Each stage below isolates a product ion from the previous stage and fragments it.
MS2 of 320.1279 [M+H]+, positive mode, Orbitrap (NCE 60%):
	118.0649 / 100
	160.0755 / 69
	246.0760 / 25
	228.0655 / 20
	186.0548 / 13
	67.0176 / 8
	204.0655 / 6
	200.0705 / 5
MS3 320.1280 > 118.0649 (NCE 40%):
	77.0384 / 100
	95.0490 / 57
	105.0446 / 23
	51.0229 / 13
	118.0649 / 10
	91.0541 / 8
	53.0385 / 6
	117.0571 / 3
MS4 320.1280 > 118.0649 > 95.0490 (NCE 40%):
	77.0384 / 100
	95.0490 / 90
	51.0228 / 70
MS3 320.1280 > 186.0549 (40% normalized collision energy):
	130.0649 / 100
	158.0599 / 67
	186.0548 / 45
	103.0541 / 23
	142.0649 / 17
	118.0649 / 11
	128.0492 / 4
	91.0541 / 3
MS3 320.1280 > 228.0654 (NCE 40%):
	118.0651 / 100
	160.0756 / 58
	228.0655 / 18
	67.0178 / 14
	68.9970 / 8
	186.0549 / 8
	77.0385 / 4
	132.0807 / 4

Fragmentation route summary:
C20H18NO3+ -(C9H10O)-> C11H8NO2+
C20H18NO3+ -(C7H8)-> C13H10NO3+
FORMULA	C20H17NO3
NAME	5-acetyl-4-hydroxy-6-(4-methylphenyl)-1-phenyl-2(1H)-pyridinone
SMILES	CC(=O)c1c(O)cc(=O)n(-c2ccccc2)c1-c1ccc(C)cc1
